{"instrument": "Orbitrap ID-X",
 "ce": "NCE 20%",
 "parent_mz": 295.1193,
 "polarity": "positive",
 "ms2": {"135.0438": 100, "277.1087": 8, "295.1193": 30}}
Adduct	[M+H]+
Neutral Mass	294.1117
Formula	C16H14N4O2
Fragments	277.1087 C16H13N4O+, 135.0438 C8H7O2+
Smiles	COc1ccccc1C(=O)Nc1cn[nH]c1-c1ccccn1
